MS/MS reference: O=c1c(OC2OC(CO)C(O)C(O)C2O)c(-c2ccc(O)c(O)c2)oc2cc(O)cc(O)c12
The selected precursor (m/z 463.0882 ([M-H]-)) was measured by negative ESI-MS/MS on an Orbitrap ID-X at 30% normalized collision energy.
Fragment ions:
178.9980:0.02|300.0264:1.00|301.0341:0.52|463.0874:0.22
